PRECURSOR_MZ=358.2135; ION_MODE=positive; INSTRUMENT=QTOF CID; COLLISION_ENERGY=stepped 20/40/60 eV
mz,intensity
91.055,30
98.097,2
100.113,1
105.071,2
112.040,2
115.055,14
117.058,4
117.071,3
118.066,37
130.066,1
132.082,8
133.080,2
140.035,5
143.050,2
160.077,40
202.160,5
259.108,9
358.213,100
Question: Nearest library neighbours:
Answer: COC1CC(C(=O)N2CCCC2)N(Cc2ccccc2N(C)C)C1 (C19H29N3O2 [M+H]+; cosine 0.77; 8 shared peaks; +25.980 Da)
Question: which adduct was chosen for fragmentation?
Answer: [M+H]+
Question: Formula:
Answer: C20H27N3O3
Question: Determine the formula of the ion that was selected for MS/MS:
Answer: C20H28N3O3+
Question: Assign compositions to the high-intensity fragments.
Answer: 160.077 C10H10NO+; 118.066 C8H8N+; 91.055 C7H7+
Question: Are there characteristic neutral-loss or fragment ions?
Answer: 91.055 = benzyl/tropylium
Question: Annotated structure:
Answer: Cc1cc(OCC(=O)NCc2ccc(CN3CCC(C)CC3)cc2)no1
